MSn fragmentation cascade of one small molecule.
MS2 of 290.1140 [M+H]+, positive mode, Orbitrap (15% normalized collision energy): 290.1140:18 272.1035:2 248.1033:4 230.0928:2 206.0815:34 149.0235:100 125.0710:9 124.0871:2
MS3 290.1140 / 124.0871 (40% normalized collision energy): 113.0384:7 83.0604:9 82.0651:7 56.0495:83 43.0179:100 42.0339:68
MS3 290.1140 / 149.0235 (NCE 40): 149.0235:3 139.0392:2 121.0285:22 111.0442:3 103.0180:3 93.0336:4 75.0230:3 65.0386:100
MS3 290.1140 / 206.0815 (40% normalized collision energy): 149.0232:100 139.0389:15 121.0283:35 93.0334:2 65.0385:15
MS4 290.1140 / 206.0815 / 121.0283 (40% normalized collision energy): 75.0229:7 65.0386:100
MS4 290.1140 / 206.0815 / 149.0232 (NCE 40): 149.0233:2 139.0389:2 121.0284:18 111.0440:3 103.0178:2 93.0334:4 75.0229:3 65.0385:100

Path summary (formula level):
C14H16N3O4+, minus C8H6O4 gives C6H10N3+
C14H16N3O4+, minus C6H11N3O gives C8H5O3+
C14H16N3O4+, minus C3H4N2O gives C11H12NO3+, minus C4H7NO gives C7H5O2+
C14H16N3O4+, minus C3H4N2O gives C11H12NO3+, minus C3H7N gives C8H5O3+
Deduce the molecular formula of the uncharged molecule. C14H15N3O4. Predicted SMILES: CCC(NC(=O)c1cccc(C(=O)O)c1)c1noc(C)n1.
